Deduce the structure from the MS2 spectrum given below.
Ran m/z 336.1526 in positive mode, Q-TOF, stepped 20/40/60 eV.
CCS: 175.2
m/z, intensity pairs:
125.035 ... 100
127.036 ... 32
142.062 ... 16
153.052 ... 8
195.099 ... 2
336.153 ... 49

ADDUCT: [M+H]+
PRECURSOR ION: C17H20F2N3O2+
FRAGMENTS: 142.062 C5H8N3O2+; 127.036 C7H5F2+; 125.035 C5H5N2O2+
FORMULA: C17H19F2N3O2
RDBE: 9
GROUPS: amide, phenol, benzene ring, pyrazole, aryl fluoride
SMILES: Cn1nc(C(=O)NCC2(c3c(F)cccc3F)CCCC2)cc1O
